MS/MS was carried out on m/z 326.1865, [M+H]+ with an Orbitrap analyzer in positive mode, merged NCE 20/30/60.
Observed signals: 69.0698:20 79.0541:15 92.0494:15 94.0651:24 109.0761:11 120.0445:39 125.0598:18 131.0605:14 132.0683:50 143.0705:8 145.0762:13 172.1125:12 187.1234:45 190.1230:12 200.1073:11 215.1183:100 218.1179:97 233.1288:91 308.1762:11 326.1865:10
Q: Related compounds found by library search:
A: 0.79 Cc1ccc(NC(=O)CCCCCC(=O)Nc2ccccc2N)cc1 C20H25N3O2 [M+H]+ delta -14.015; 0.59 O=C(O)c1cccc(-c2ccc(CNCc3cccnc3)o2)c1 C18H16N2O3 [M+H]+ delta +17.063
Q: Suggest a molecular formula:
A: C19H23N3O2
Q: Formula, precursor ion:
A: C19H24N3O2+
Q: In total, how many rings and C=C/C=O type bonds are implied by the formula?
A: 10
Q: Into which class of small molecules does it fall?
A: Anilides
Q: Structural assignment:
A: Nc1ccccc1NC(=O)CCCCCC(=O)Nc1ccccc1
